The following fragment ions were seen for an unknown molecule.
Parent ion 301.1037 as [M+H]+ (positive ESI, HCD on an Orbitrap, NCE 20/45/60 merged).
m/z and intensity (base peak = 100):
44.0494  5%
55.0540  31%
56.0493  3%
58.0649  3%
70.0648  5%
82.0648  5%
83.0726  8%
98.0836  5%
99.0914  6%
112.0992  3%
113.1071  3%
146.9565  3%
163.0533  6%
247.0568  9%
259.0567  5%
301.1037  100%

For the [M+H]+ case the neutral comes to 301.1037 - 1.0073 = 300.0964 Da.
formula_candidates=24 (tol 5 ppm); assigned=C13H20N2O2S2; error=-0.7 ppm; rdbe=5
Main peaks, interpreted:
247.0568 C9H15N2O2S2+, loss of C4H6
163.0533 C5H11N2O2S+, loss of C8H10S
99.0914 C5H11N2+, loss of C8H10O2S2
98.0836 C5H10N2+, loss of C8H11O2S2
83.0726 C5H9N+, loss of C8H12NO2S2
55.0540 C4H7+, loss of C9H14N2O2S2
44.0494 C2H6N+, loss of C11H15NO2S2
Bond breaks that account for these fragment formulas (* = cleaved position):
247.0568 *N1CCCN(S(=O)(=O)c2cccs2)CC1
163.0533 *N1CCCN(S(*)(=O)=O)CC1
99.0914 *N1CCCN(*)CC1
98.0836 *N1CCCN(*)CC1
So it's O=S(=O)(c1cccs1)N1CCCN(C2CCC2)CC1, which fits C13H20N2O2S2.
